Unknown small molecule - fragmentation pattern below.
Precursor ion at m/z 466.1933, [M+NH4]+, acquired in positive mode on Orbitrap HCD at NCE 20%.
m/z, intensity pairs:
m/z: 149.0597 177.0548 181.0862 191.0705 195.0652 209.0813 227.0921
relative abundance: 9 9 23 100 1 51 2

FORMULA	C19H28O12
CLASS	Lipids and lipid-like molecules > Prenol lipids > Terpene glycosides
SMILES	COC(=O)C1=COC(OC2OC(CO)C(O)C(O)C2O)C2C1C(O)CC2(C)OC(C)=O
